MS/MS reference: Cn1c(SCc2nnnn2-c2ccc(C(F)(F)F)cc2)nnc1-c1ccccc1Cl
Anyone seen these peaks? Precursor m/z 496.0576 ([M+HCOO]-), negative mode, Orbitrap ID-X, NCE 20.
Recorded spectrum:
strong (>30%): 407.0349
medium (5-30%): 201.9944 224.0056
weak (<5%): 44.9981 450.0521
